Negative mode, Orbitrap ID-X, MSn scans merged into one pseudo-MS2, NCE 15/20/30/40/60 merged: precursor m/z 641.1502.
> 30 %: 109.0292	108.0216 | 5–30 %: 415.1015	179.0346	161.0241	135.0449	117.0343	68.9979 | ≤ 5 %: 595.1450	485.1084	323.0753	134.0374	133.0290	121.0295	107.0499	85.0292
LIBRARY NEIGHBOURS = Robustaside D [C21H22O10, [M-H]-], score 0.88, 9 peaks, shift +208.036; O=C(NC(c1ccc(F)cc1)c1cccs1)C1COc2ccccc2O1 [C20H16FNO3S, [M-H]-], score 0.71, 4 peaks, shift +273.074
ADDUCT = [M+HCOO]-
CANDIDATE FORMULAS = C30H28O13 (-1.7 ppm), C18H34ClN4O14P (+3.7 ppm), C29H35Cl2O7P (+3.8 ppm); 464 CHNOPSFCl formulas within 5 ppm
FORMULA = C30H28O13
FRAGMENTS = 415.1015 C21H19O9-, 179.0346 C9H7O4-, 161.0241 C9H5O3-, 135.0449 C8H7O2-, 117.0343 C8H5O-, 109.0292 C6H5O2-, 108.0216 C6H4O2-, 68.9979 C3HO2-
CLASS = Lipids and lipid-like molecules > Saccharolipids
SMILES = O=C1C=CC(O)(C=CC(=O)OCC2OC(Oc3ccc(O)cc3)C(O)C(OC(=O)C=CC3(O)C=CC(=O)C=C3)C2O)C=C1
